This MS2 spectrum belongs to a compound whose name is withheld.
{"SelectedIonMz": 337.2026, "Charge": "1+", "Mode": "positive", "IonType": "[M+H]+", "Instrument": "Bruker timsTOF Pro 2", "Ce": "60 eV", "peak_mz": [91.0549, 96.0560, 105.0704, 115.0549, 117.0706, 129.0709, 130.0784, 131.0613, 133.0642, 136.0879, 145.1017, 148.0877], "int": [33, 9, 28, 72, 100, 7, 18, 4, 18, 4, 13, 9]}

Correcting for [M+H]+, the parent compound comes out at 337.2026 - 1.0073 = 336.1953 Da.
Taking C20H24N4O from the 27 candidates at 10 ppm (+0.9 ppm error, RDBE 11).
Can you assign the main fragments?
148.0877 C8H10N3+, loss of C12H15NO
145.1017 C11H13+, loss of C9H12N4O
133.0642 C9H9O+, loss of C11H16N4
130.0784 C10H10+, loss of C10H15N4O
117.0706 C9H9+, loss of C11H16N4O
115.0549 C9H7+, loss of C11H18N4O
105.0704 C8H9+, loss of C12H16N4O
96.0560 C4H6N3+, loss of C16H19NO
91.0549 C7H7+, loss of C13H18N4O
Annotated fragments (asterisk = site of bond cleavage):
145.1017 *C1(c2ccccc2C)CCC1
130.0784 *c1ccccc1C1(*)CCC1
96.0560 *c1ccc(N)nn1
91.0549 *c1ccccc1C
Output: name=6-{1-[1-(2-methylphenyl)cyclobutanecarbonyl]pyrrolidin-2-yl}pyridazin-3-amine; formula=C20H24N4O; smiles=C1CC(c2ccc(N)nn2)N(C(=O)C2(c3ccccc3C)CCC2)C1
No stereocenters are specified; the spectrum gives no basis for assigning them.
